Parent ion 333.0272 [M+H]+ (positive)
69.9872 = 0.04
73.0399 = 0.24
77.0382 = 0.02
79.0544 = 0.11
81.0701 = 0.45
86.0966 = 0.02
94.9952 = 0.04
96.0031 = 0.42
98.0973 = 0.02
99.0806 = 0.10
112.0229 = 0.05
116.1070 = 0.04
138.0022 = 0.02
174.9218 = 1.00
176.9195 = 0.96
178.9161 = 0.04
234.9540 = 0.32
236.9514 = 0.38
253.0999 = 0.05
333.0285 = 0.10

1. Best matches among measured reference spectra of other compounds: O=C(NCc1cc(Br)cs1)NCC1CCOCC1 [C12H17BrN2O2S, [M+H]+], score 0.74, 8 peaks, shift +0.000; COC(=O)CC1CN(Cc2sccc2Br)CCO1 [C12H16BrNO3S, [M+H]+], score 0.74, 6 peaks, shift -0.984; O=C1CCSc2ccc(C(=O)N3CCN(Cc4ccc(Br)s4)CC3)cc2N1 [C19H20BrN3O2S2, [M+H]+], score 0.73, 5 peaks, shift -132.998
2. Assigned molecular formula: C12H17BrN2O2S
3. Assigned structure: c1(CNC(=O)NC(C)(CO)C2CC2)ccc(Br)s1
4. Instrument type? Bruker timsTOF Pro 2
5. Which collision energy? 20/40/60 eV combined
6. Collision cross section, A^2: 164.3
